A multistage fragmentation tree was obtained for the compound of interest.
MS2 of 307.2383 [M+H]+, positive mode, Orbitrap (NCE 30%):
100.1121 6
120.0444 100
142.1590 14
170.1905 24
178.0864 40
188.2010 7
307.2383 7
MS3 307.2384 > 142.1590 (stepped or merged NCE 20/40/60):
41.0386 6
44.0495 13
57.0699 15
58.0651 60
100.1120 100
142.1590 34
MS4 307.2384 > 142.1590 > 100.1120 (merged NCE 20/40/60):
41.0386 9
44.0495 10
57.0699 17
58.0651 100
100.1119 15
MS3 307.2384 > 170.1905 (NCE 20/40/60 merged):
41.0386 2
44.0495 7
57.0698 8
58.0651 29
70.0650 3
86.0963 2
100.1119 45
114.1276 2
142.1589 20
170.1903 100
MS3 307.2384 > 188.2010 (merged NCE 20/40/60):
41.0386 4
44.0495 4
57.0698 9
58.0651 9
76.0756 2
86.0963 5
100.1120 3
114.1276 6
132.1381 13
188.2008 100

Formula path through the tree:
C18H31N2O2+ -(C9H11NO2)-> C9H20N+ -(C3H6)-> C6H14N+
C18H31N2O2+ -(C7H7NO2)-> C11H24N+
C18H31N2O2+ -(C7H5NO)-> C11H26NO+
1. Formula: C18H30N2O2
2. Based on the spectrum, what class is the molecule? Benzenoids > Benzene and substituted derivatives > Benzoic acids and derivatives
3. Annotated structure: C(CCC)N(CCCC)CCCOC(=O)c1ccc(N)cc1
4. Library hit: butacaine
